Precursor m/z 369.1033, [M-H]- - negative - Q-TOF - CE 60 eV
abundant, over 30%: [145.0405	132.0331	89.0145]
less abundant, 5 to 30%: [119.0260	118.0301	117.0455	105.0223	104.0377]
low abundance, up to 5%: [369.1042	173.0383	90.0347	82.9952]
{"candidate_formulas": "C18H18N4O3S (+1.7 ppm), C10H22F3N2O7P (-3.0 ppm), C12H21Cl2FN6O2 (+5.0 ppm), C21H20FO3P (-7.7 ppm); 124 CHNOPSFCl formulas within 10 ppm", "formula": "C18H18N4O3S", "smiles": "C1CN(C(=O)c2cccs2)CCN1C(=O)Cn1ccc(C)c(C#N)c1=O"}
